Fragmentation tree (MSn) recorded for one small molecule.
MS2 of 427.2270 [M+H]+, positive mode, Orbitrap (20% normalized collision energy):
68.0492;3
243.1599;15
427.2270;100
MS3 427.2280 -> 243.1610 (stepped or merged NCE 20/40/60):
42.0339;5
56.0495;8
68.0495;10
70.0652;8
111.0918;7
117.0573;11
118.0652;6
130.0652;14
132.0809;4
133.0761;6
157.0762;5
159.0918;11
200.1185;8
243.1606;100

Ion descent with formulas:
C22H31N6OS+ -(C8H12N2OS)-> C14H19N4+
What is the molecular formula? C22H30N6OS
Which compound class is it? Carboxylic acids and derivatives / Amino acids, peptides, and analogues
SMILES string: c1(-n2nc(C)cc2N2CCN(C3CNC(C(=O)N4CCSC4)C3)CC2)ccccc1
Give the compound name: Teneligliptin
